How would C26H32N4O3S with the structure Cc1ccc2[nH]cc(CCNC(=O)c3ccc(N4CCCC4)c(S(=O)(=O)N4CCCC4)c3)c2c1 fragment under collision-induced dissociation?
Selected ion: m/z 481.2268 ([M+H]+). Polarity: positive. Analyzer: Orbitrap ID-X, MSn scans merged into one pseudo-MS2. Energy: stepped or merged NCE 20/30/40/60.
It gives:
- peak 91.0541 12
- peak 115.0541 23 <C9H7+>
- peak 117.0698 13
- peak 143.0729 31 <C10H9N+>
- peak 144.0807 31 <C10H10N+>
- peak 145.0885 67 <C10H11N+>
- peak 146.0963 19 <C10H12N+>
- peak 158.0963 19 <C11H12N+>
- peak 172.0757 100 <C11H10NO+>
- peak 174.0913 63 <C11H12NO+>
- peak 201.1019 18 <C12H13N2O+>
- peak 236.0377 53 <C11H10NO3S+>
- peak 238.0533 13 <C11H12NO3S+>
- peak 307.1111 97 <C15H19N2O3S+>
- peak 346.1909 62 <C22H24N3O+>
- peak 481.2256 36 <C26H33N4O3S+>
